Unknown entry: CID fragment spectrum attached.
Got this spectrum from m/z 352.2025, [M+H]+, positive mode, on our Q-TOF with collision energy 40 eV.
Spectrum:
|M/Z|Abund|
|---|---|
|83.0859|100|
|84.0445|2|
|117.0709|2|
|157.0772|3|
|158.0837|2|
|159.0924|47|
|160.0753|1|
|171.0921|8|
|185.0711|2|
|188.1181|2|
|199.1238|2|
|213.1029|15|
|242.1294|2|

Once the [M+H]+ adduct is accounted for, M = 352.2025 - 1.0073 = 351.1952 Da.
Taking C21H25N3O2 from the 34 candidates at 10 ppm (+1.6 ppm error, RDBE 11).
Major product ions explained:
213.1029 C13H13N2O+, loss of C8H13NO
171.0921 C11H11N2+, loss of C10H15NO2
159.0924 C10H11N2+, loss of C11H15NO2
83.0859 C6H11+, loss of C15H15N3O2
Bond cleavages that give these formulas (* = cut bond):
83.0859 *C1CCCCC1
Identified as O=C(C1CCCCC1)N1CC(c2nc(-c3ccc4c(c3)CCC4)no2)C1 (molecular formula C21H25N3O2).
